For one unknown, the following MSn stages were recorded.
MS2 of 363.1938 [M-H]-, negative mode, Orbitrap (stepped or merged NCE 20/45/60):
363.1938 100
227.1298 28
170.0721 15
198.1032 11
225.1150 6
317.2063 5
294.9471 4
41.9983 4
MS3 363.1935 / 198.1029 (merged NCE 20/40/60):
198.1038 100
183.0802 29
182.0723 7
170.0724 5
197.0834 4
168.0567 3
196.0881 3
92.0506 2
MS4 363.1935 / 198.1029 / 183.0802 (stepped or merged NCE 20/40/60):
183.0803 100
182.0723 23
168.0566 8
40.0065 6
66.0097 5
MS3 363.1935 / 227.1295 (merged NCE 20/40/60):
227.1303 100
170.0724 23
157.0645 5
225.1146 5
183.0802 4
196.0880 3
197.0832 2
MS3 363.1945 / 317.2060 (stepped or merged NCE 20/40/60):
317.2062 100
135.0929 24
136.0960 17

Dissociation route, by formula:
C20H23N6O-, minus C8H11N3O gives C12H12N3-, minus CH3 gives C11H9N3-
C20H23N6O-, minus C7H8N2O gives C13H15N4-
Which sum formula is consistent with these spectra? C20H24N6O. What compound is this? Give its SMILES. CC(C)(C(=O)N1CCC(c2nc(-c3ccccc3)n[nH]2)CC1)c1cnc[nH]1.
